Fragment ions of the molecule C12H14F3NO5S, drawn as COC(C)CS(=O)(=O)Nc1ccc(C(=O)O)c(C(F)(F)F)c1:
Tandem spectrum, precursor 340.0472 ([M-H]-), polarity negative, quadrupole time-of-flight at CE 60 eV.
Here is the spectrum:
116.0140 4
120.0253 9
132.0194 38
134.0047 5
135.0126 5
136.0204 20
138.0158 13
139.0240 13
158.0223 56
159.0303 27
160.0384 100
161.9995 26
164.0152 5
182.0058 25
184.0235 4
203.0200 8
CCS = 167.8
